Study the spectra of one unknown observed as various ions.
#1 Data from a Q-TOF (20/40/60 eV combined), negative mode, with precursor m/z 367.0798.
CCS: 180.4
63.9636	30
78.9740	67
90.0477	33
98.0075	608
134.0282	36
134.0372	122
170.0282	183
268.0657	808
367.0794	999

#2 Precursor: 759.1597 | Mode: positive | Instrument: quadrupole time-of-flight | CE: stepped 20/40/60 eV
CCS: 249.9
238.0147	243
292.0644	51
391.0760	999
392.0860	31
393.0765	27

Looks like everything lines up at 368.0871 from 367.0798 as [M-H]-; 368.0852 from 759.1597 as [2M+Na]+ neutral.
What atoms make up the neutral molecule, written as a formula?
C16H20N2O4S2
Peak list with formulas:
from the [2M+Na]+ precursor, 391.0760 C16H20N2NaO4S2+, 238.0147 C8H9NNaO4S+
Which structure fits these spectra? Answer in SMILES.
CCC(C)(NS(=O)(=O)Cc1cccc(C(=O)O)c1)c1nc(C)cs1
